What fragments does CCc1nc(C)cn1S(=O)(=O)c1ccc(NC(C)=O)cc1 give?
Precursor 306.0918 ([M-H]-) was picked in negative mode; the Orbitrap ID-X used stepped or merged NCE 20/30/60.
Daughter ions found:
306.0910 98% <C14H16N3O3S->; 197.0148 66% <C8H7NO3S->; 149.0480 100%; 136.0401 5%; 134.0243 23%; 133.0530 86% <C8H7NO->; 122.0245 20%; 118.0295 5% <C7H4NO->; 94.0295 8%; 92.0501 15% <C6H6N->; 91.0423 6% <C6H5N->; 79.9569 9% <O3S->
